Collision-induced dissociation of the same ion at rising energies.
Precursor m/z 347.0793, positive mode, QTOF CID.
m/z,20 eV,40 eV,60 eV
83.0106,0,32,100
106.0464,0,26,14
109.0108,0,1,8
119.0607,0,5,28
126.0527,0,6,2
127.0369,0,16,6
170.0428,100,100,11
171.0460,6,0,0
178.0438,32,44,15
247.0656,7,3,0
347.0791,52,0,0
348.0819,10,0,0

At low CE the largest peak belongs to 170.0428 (C5H7F3NO2+); by high CE, 83.0106 (C2H2F3+) is largest.
- PRECURSOR_TYPE: [M+H]+
- Which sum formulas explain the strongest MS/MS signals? 178.0438 C8H8N3S+; 170.0428 C5H7F3NO2+; 106.0464 C4H6F2N+; 83.0106 C2H2F3+
- Formula: C13H13F3N4O2S
- In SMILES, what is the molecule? O=C(NCCSc1ncn(-c2ccccc2)n1)OCC(F)(F)F
